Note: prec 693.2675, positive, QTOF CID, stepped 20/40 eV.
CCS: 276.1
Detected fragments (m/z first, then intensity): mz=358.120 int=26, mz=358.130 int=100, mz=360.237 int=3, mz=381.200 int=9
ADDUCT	[2M+Na]+
FORMULA	C18H17N5O2
PRECURSOR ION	C36H34N10NaO4+
